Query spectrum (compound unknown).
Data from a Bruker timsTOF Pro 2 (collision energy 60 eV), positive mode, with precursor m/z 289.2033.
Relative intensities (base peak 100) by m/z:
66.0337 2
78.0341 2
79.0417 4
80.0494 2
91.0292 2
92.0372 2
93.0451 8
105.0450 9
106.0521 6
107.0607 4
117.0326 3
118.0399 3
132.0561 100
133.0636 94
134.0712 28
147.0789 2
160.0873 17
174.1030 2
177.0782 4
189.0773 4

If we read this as [M+H]+, the neutral should be 289.2033 - 1.0073 = 288.1960 Da.
Accurate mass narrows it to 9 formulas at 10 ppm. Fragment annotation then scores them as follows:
C13H25FN4O2 -0.5 ppm, 4%
C14H29N2O2P -2.2 ppm, 4%
C16H24N4O +3.5 ppm, 100%
C11H24F4N4 +8.0 ppm, 4%
C9H21FN10 +8.9 ppm, 44%
Only C16H24N4O explains m/z 177.0782, assigning it to C8H9N4O+; C9H21FN10 does not.
With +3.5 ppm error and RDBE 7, C16H24N4O fits the fragments better than the alternatives.
Peak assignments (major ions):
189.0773 C9H9N4O+, loss of C7H16
177.0782 C8H9N4O+, loss of C8H16
134.0712 C7H8N3+, loss of C9H17NO
132.0561 C7H6N3+, loss of C9H19NO
Substructure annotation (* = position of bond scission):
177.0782 *N(*)C(=O)c1ccc2ncn(C)c2n1
134.0712 *c1ccc2ncn(C)c2n1
132.0561 *c1ccc2ncn(C)c2n1
What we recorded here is N-ethyl-N-(2-ethylbutyl)-3-methyl-3H-imidazo[4,5-b]pyridine-5-carboxamide, with formula C16H24N4O and SMILES c1cc2ncn(C)c2nc1C(=O)N(CC)CC(CC)CC.
